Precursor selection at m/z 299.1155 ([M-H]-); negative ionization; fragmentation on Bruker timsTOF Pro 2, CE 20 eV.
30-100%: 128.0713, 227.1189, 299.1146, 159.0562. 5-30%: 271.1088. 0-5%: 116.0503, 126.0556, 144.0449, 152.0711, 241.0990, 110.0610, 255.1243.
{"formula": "C15H16N4O3", "name": "3-methyl-1-(1-phenyl-1H-1,2,3-triazole-4-carbonyl)pyrrolidine-3-carboxylic acid", "smiles": "CC1(C(=O)O)CCN(C(=O)c2cn(-c3ccccc3)nn2)C1"}
